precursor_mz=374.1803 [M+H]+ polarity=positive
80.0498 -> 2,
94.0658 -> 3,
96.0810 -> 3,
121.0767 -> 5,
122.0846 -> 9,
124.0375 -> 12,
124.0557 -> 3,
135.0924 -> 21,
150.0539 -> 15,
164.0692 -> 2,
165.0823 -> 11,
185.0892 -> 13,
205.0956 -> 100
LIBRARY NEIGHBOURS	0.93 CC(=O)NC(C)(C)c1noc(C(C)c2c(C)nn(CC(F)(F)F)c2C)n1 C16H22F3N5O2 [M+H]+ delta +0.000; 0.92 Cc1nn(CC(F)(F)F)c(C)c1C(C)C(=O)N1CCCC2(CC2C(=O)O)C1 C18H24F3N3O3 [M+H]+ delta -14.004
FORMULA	C16H22F3N5O2
SMILES	Cc1nc(C(C)(C)NC(=O)C(C)c2c(C)nn(CC(F)(F)F)c2C)no1
INSTRUMENT	Bruker timsTOF Pro 2
COLLISION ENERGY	60 eV
CCS	187.1
